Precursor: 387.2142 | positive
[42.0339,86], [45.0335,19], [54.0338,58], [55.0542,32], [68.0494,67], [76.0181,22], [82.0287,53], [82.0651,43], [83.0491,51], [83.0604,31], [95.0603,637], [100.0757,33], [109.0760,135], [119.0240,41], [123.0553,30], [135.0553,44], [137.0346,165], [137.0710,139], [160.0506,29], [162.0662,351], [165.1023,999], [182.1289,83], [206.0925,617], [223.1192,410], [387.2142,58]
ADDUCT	[M+H]+
NEUTRAL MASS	386.2066
FORMULA	C19H26N6O3
FRAGMENTS	223.1192 C10H15N4O2+, 206.0925 C10H12N3O2+, 165.1023 C9H13N2O+, 162.0662 C8H8N3O+, 95.0603 C5H7N2+
GROUPS	urea; pyridine; morpholine; pyrazole
SMILES	Cn1cc(C2OCCCC2NC(=O)Nc2ccc(N3CCOCC3)nc2)cn1
INSTRUMENT	Orbitrap ID-X, MSn scans merged into one pseudo-MS2
COLLISION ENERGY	stepped or merged NCE 20/30/40/60
